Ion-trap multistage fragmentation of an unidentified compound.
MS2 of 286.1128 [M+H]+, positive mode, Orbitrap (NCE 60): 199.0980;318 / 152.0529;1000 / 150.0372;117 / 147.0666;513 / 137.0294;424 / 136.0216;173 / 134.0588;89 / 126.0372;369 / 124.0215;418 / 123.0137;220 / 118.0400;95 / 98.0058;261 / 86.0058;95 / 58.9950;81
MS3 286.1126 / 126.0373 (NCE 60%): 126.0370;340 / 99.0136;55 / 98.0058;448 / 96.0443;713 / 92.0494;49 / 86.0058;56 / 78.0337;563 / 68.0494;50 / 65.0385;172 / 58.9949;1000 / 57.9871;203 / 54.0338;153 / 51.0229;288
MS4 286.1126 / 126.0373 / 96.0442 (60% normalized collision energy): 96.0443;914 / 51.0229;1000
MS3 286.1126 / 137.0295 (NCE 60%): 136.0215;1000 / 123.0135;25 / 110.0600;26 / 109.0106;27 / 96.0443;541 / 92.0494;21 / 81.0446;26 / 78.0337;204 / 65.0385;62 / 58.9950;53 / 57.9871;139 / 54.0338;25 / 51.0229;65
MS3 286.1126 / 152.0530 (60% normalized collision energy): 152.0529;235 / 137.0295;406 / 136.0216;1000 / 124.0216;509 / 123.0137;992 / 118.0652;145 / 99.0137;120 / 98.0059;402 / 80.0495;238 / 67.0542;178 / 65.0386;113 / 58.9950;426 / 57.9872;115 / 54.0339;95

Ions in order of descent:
C14H16N5S+, minus C8H8N4 gives C6H8NS+
C14H16N5S+, minus C7H9N4 gives C7H7NS+
C14H16N5S+, minus C6H6N4 gives C8H10NS+
What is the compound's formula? C14H15N5S
Q: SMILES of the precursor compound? c1csc(C2CCN(c3ncnc4[nH]ccc34)CC2)n1
